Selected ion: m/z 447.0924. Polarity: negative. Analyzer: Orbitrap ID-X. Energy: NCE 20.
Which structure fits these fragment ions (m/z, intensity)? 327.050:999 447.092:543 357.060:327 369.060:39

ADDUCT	[M-H]-
NEUTRAL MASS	448.1006
FORMULA	C21H20O11
FRAGMENTS	369.060 C19H13O8-, 357.060 C18H13O8-, 327.050 C17H11O7-
CLASS	Flavonoid glycosides
SMILES	O=c1cc(-c2ccc(O)c(O)c2)oc2c(C3OC(CO)C(O)C(O)C3O)c(O)cc(O)c12
NAME	Orientin
REPORTED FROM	Passiflora incarnata, Vitex polygama, Trollius chinensis, Retama sphaerocarpa, among others
